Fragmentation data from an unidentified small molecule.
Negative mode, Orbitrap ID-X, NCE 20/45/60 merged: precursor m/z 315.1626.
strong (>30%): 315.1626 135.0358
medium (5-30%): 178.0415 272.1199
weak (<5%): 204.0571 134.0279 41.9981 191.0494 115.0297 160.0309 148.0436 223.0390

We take [M-H]-, so the intact neutral weighs 315.1626 + 1.0073 = 316.1699 Da.
Candidates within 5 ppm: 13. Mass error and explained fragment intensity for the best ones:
C17H21FN4O -0.2 ppm, 96%
C14H22F2N4O2 -3.8 ppm, 69%
C10H18F2N10 +4.7 ppm, 56%
Given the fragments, C17H21FN4O is the most plausible formula (-0.2 ppm; RDBE 9).
Breaking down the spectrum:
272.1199 C15H15FN3O-, loss of C2H5N
135.0358 C7H4FN2-, loss of C10H16N2O
134.0279 C7H3FN2-, loss of C10H17N2O
Likely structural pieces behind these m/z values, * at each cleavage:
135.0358 *c1cc(F)cc2[nH]cnc12
134.0279 *c1cc(F)cc2[nH]cnc12
These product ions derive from c1(F)cc(C(=O)N2CCCC23CCN(C)CC3)c2nc[nH]c2c1, molecular formula C17H21FN4O.
